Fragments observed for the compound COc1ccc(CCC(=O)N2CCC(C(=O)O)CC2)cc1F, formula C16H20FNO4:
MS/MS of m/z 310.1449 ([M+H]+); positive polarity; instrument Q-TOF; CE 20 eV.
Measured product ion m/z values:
tall, > 30 %: 130.087 [C6H12NO2+],310.145 [C16H21FNO4+]
medium, 5–30 %: 112.077 [C6H10NO+],139.056 [C8H8FO+]
short, ≤ 5 %: 84.081 [C5H10N+]
